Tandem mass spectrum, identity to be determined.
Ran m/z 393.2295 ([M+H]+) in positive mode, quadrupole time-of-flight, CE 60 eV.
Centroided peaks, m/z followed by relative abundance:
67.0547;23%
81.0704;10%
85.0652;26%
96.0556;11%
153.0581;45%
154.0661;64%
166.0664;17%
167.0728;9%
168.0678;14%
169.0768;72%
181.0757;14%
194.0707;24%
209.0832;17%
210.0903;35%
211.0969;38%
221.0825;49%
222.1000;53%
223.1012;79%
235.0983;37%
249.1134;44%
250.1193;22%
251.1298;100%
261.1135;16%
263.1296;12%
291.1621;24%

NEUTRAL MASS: 392.2212
PRECURSOR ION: C23H29N4O2+
FRAGMENTS: 251.1298 C15H15N4+; 249.1134 C15H13N4+; 235.0983 C14H11N4+; 221.0825 C13H9N4+; 85.0652 C5H9O+
FORMULA: C23H28N4O2
RDBE: 12
GROUPS: benzene ring, morpholine
NAME: (2R,6S)-2,6-dimethyl-4-[5-(naphthalen-1-yl)-4-[(oxolan-2-yl)methyl]-4H-1,2,4-triazol-3-yl]morpholine
SMILES: CC1CN(c2nnc(-c3cccc4ccccc34)n2CC2CCCO2)CC(C)O1
